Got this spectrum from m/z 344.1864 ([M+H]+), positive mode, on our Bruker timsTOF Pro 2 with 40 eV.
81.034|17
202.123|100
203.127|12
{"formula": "C20H25NO4", "fragments": "202.123 C13H16NO+; 81.034 C5H5O+", "smiles": "OC(COCc1ccco1)CN1CC2(CCOCC2)c2ccccc21", "name": "1-{1,2-dihydrospiro[indole-3,4'-oxan]-1-yl}-3-[(furan-2-yl)methoxy]propan-2-ol"}
